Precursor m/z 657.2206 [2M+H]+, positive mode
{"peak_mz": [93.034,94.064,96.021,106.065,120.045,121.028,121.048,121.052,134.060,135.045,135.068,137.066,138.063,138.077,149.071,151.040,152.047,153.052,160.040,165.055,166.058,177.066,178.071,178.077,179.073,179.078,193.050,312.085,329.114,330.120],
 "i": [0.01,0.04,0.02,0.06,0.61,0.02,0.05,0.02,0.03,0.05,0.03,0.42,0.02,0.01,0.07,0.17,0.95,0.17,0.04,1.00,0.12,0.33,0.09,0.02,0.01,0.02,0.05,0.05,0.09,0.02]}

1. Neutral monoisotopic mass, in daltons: 328.1059
2. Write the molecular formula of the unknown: C17H16N2O5
3. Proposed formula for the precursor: C34H33N4O10+
4. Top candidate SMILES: NC(=O)c1ccc(NC(=O)COc2ccc3c(c2)OCCO3)cc1
5. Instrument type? Bruker timsTOF Pro 2
6. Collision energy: 60 eV
7. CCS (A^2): 244.8
